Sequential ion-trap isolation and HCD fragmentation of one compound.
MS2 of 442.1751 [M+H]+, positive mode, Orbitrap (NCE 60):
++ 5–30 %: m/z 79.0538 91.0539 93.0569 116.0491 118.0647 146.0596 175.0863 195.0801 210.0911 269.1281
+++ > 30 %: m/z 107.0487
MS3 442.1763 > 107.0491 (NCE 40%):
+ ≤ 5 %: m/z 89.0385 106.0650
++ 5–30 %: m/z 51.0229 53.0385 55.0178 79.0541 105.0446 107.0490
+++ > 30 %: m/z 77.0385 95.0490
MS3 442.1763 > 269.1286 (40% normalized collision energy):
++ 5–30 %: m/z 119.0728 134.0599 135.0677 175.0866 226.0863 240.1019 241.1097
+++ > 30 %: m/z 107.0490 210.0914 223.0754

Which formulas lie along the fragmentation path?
C26H24N3O4+ -(C19H17N3O3)-> C7H7O+
C26H24N3O4+ -(C10H7NO2)-> C16H17N2O2+
Empirical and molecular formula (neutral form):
C26H23N3O4
Inferred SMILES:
COc1ccc(C=NNC(=O)COc2ccccc2)cc1COc1cccc2cccnc12
